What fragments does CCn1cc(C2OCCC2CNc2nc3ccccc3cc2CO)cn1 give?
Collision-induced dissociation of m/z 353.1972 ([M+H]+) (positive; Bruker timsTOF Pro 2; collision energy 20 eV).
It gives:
142.0659	10
167.1188	10
169.0768	13
175.0874	4
179.1187	19
187.0875	100
353.1977	19
Collision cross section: 186.6
